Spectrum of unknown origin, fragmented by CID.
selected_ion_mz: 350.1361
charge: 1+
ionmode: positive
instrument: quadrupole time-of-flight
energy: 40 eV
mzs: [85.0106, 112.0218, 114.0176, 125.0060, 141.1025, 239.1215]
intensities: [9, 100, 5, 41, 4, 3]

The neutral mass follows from [M+H]+ as 350.1361 - 1.0073 = 349.1288 Da.
Mass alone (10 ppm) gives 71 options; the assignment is C17H23N3OS2, error +1.6 ppm, RDBE 8.
Explaining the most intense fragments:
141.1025 C7H13N2O+, loss of C10H11NS2
125.0060 C6H5OS+, loss of C11H19N3S
112.0218 C5H6NS+, loss of C12H18N2OS
85.0106 C4H5S+, loss of C13H19N3OS
Substructure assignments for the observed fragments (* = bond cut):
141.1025 *C(=O)N1CCC(CN(*)C)C1
125.0060 *C(=O)c1sccc1C
112.0218 *Cc1scnc1C
85.0106 *c1ccsc1*
Formula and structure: C17H23N3OS2; Cc1ccsc1C(=O)N1CCC(CN(C)Cc2scnc2C)C1
